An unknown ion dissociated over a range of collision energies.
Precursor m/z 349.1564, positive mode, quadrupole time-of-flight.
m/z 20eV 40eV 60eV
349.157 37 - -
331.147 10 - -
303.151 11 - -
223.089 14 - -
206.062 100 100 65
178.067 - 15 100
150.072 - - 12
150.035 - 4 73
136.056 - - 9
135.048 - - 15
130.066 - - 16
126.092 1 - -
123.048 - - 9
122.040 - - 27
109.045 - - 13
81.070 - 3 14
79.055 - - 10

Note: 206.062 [C11H9FNO2+] is the top peak at low CE, replaced by 178.067 [C10H9FNO+] once the energy is high.
{"adduct": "[M+H]+", "fragments": "331.147 C18H20FN2O3+; 303.151 C17H20FN2O2+; 223.089 C11H12FN2O2+; 206.062 C11H9FNO2+; 178.067 C10H9FNO+; 150.072 C9H9FN+; 150.035 C8H5FNO+; 135.048 C8H6FN+", "formula": "C18H21FN2O4", "smiles": "N(C(=O)c1cc(N2CCCC2=O)ccc1F)C1CCC(C(=O)O)CC1"}
